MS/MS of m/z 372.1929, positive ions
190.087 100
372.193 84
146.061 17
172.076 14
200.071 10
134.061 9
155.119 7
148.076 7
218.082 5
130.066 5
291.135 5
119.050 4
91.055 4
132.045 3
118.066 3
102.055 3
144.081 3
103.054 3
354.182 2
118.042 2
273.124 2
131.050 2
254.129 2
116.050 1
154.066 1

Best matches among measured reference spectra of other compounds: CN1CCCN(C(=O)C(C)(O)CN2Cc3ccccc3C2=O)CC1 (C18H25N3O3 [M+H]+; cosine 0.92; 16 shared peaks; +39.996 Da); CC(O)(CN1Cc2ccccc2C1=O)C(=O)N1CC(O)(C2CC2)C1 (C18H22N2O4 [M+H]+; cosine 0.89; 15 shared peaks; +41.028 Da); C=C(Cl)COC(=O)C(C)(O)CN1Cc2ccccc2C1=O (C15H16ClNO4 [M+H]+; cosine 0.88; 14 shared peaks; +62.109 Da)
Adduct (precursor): [M+H]+
If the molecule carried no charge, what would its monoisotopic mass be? 371.1845
Formulas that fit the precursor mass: C20H25N3O4 (+3.0 ppm), C16H29F3NO3P (+5.1 ppm), C11H24F3N9S (+7.7 ppm); 58 CHNOPSFCl formulas within 10 ppm
From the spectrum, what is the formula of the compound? C20H25N3O4
Molecular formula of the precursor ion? C20H26N3O4+
Top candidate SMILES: CC(O)(CN1Cc2ccccc2C1=O)C(=O)N1CC(NC(=O)C2CCC2)C1
Which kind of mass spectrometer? Bruker timsTOF Pro 2
Energy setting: 20/40/60 eV combined
Collision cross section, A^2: 181.8
